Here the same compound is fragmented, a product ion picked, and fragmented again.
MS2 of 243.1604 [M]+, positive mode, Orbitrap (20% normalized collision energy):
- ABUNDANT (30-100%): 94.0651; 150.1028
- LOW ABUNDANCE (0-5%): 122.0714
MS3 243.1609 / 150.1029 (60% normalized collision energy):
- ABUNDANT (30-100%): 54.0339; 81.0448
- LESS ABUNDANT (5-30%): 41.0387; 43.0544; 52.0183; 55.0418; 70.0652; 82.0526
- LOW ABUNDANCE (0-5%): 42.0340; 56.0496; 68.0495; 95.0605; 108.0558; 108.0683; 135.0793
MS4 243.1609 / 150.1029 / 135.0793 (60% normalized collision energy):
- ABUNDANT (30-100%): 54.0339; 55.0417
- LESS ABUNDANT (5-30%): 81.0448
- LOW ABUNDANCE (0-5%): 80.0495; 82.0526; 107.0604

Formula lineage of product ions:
C14H19N4+, minus C6H7N gives C8H12N3+, minus CH3 gives C7H9N3+
Question: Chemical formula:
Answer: C14H19N4+
Question: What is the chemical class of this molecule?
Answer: Pyrimidines and pyrimidine derivatives
Question: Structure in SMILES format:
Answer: CCCc1ncc(C[n+]2ccccc2C)c(N)n1
Question: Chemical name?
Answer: amprolium
